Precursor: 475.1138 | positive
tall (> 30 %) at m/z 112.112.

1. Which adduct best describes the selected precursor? [M+H]+
2. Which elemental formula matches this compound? C22H24BrFN4O2
3. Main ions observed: 112.112 C7H14N+
4. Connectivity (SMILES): c1(OCC2CCN(C)CC2)cc2ncnc(Nc3ccc(Br)cc3F)c2cc1OC
5. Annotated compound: Vandetanib
6. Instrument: Orbitrap ID-X
7. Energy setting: stepped or merged NCE 15/20/60
